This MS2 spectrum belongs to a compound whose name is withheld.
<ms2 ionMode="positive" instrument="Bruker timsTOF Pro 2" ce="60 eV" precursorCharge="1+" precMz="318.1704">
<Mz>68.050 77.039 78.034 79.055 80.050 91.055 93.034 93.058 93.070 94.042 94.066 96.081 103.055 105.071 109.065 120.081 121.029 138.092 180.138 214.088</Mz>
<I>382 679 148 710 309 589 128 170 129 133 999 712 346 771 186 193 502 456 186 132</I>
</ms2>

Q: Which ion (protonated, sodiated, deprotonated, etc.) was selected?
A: [M+H]+
Q: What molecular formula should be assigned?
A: C18H23NO4
Q: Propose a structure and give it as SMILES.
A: COC1C2CC3CN(CCOc4ccccc4C(=O)O)C1C3C2
Q: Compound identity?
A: 2-(2-{2-methoxy-4-azatricyclo[4.2.1.0,3,7]nonan-4-yl}ethoxy)benzoic acid
